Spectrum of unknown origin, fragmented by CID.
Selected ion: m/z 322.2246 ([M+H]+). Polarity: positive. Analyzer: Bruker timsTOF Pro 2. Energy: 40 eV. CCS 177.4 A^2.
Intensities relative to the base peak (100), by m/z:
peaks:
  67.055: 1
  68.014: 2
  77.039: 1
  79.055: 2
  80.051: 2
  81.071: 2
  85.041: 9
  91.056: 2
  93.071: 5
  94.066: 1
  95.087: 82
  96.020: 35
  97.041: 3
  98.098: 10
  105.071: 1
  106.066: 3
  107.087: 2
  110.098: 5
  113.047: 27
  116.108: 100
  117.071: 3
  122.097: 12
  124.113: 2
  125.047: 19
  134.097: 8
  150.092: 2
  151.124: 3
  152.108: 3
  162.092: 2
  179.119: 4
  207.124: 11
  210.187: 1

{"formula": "C16H27N5O2", "groups": "amide; tertiary amine; morpholine", "smiles": "CC1(C)CN(C2(CNC(=O)c3c[nH]nn3)CCCCC2)CCO1"}
